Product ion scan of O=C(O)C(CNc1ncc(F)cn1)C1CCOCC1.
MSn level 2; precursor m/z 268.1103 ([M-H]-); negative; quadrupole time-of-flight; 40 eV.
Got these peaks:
m/z          Abundance    assignment
85.0214      11
92.0258      11           C4H2N3-
112.0313     100          C4H3FN3-
CCS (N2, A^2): 163.5
